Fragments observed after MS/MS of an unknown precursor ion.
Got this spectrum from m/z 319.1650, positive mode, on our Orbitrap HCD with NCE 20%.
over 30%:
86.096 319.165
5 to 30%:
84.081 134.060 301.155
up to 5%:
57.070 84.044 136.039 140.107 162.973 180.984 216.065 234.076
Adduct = [M+H]+
Formula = C17H22N2O4
Smiles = CC(C)CN1CC(C(=O)Nc2ccc(C)c(C(=O)O)c2)CC1=O
